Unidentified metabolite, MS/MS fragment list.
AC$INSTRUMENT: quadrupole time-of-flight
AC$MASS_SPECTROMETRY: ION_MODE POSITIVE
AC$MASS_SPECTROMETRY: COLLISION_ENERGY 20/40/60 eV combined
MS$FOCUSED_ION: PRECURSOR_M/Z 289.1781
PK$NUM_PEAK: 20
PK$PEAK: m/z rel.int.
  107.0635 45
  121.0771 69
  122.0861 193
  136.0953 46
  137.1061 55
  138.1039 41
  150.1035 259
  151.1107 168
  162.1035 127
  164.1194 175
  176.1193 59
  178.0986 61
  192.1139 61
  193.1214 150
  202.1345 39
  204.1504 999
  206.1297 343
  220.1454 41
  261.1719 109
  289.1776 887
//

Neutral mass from [M+H]+: 289.1781 - 1.0073 = 288.1708 Da.
Formula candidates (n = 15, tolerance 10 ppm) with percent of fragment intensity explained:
C16H23F3O +2.5 ppm, 76%
C14H20N6O +3.3 ppm, 95%
C13H24N2O5 +8.0 ppm, 85%
Assigned: C14H20N6O; ppm error +3.3; rings + double bonds 8.
Fragment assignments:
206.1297 C11H16N3O+, loss of C3H5N3
204.1504 C12H18N3+, loss of C2H3N3O
164.1194 C9H14N3+, loss of C5H7N3O
150.1035 C8H12N3+, loss of C6H9N3O
122.0861 C7H10N2+, loss of C7H11N4O
Interpreted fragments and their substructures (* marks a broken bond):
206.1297 *C1(O)CCN(c2nc(C)nc(C)c2C)C1
204.1504 *CC1(*)CCN(c2nc(C)nc(C)c2C)C1
122.0861 *c1nc(C)nc(C)c1C
Annotation: Cc1nc(C)c(C)c(N2CCC(O)(Cn3ccnn3)C2)n1, C14H20N6O
